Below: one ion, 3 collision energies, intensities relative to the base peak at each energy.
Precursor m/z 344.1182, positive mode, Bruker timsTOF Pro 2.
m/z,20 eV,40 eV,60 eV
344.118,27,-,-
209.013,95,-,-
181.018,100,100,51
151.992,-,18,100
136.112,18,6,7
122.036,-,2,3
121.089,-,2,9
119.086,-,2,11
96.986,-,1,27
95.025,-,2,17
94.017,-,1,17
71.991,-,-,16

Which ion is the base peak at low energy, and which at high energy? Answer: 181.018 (C6H5N4OS+) and 151.992 (C5H2N3OS+), respectively.
1. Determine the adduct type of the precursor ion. [M+H]+
2. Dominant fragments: 209.013 C7H5N4O2S+, 181.018 C6H5N4OS+, 151.992 C5H2N3OS+, 136.112 C9H14N+, 119.086 C9H11+, 96.986 C3HN2S+
3. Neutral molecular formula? C16H17N5O2S
4. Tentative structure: Cc1cc(C)c(NC(=O)CNc2nnc(-c3ccon3)s2)c(C)c1
5. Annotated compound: 2-{[5-(1,2-oxazol-3-yl)-1,3,4-thiadiazol-2-yl]amino}-N-(2,4,6-trimethylphenyl)acetamide
